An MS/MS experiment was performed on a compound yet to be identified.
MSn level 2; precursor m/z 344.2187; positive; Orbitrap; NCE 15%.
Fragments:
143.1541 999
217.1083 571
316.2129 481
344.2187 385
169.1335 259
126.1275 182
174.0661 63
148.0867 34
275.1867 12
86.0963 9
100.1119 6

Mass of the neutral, [M+H]+ basis: 344.2187 - 1.0073 = 343.2114 Da
Formula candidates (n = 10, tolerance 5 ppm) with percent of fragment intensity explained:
C17H33N3S2 -0.5 ppm, 64%
C17H25N7O -1.8 ppm, 100%
C12H25F4N7 +1.9 ppm, 46%
C16H29N3O5 +2.0 ppm, 56%
C14H31F2N3O2S +2.7 ppm, 46%
Annotation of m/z 169.1335 as C9H17N2O+ requires C17H25N7O; C17H33N3S2 cannot supply it.
Top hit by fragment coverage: C17H25N7O [-1.8 ppm, RDBE 9]
Consistent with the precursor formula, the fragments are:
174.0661 C9H8N3O+, loss of C8H18N4
169.1335 C9H17N2O+, loss of C8H9N5
148.0867 C8H10N3+, loss of C9H16N4O
143.1541 C8H19N2+, loss of C9H7N5O
126.1275 C8H16N+, loss of C9H10N6O
Substructure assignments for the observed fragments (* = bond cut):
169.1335 *C(=O)NCCN1CCC(C)CC1
143.1541 *NCCN1CCC(C)CC1
126.1275 *CCN1CCC(C)CC1
This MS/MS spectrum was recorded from Cc1nnnn1-c1cccc(NC(=O)NCCN2CCC(C)CC2)c1, which has the formula C17H25N7O.
